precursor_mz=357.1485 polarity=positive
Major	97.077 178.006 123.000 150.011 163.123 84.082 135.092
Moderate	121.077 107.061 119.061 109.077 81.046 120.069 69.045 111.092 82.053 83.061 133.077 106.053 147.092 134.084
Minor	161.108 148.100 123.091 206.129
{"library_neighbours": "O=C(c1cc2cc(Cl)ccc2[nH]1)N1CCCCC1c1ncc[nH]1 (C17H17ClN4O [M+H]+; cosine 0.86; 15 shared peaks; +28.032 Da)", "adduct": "[M+H]+", "candidate_formulas": "C11H19F3N6O4 (-2.1 ppm), C19H21ClN4O (+2.3 ppm), C21H21FO4 (-3.3 ppm), C14H21FN6O2S (-5.2 ppm), C19H26ClFOS (+9.9 ppm); 79 CHNOPSFCl formulas within 10 ppm", "formula": "C19H21ClN4O", "fragments": "178.006 C9H5ClNO+; 163.123 C10H15N2+; 150.011 C8H5ClN+; 135.092 C8H11N2+; 121.077 C7H9N2+; 107.061 C6H7N2+; 97.077 C5H9N2+; 84.082 C5H10N+", "diagnostic_ions": "84.082 = tetrahydropyridinium (piperidine type)", "smiles": "c1(C2CCCCN2C(=O)c2cc3cc(Cl)ccc3[nH]2)nccn1CC", "instrument": "Bruker timsTOF Pro 2", "collision_energy": "60 eV", "ccs": "189.3"}
